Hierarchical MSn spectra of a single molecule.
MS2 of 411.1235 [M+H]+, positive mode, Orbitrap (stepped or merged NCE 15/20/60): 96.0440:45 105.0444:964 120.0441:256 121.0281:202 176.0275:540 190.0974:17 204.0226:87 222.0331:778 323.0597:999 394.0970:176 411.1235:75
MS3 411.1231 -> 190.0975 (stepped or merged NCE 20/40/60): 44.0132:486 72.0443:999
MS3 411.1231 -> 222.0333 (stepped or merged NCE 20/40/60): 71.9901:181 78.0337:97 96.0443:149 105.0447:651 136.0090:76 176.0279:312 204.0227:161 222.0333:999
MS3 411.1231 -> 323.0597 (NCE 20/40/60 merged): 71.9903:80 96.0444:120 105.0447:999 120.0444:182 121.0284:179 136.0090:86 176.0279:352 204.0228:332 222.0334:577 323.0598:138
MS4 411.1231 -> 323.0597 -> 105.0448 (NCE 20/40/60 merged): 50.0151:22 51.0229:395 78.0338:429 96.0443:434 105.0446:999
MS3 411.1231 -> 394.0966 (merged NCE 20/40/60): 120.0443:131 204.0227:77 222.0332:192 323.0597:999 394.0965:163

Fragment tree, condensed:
C19H19N6O3S+ -(C9H7N3O2S)-> C10H12N3O+
C19H19N6O3S+ -(C3H8N2O)-> C16H11N4O2S+ -(C10H6N2O2S)-> C6H5N2+
C19H19N6O3S+ -(H3N)-> C19H16N5O3S+
FORMULA: C19H18N6O3S
SMILES: NC(=O)CCNC(=O)c1ccc(NC(=O)c2csc(Nc3ccccn3)n2)cc1
